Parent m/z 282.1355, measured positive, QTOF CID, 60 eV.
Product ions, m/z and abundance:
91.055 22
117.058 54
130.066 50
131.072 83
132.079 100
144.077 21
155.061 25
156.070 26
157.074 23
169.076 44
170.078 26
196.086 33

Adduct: [M+H]+
Formula: C15H15N5O
Smiles: Cc1noc2ncnc(Nc3ccc4c(c3)N(C)CC4)c12
Name: 1-methyl-N-{3-methyl-[1,2]oxazolo[5,4-d]pyrimidin-4-yl}-2,3-dihydro-1H-indol-6-amine
